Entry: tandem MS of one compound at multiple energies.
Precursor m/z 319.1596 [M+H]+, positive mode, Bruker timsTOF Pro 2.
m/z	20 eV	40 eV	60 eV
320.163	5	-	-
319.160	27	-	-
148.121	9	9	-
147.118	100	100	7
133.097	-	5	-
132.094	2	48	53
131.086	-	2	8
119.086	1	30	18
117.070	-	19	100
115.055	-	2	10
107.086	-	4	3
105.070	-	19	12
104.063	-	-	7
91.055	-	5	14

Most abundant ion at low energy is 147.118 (C11H15+); at high energy it is 117.070 (C9H9+).
FORMULA: C16H22N4OS
SMILES: Cc1nnc(SCc2ccc(C(C)(C)C)cc2)n1CC(N)=O
